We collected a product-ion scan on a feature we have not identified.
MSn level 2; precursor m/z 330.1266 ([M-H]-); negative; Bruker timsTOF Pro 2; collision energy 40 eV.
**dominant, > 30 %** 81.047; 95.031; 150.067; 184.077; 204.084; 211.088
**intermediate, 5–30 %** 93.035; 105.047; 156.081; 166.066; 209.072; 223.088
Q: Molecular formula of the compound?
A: C17H18FN3O3
Q: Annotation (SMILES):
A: Cn1ncc(C(=O)O)c1C(=O)N1CCC(c2ccccc2F)CC1
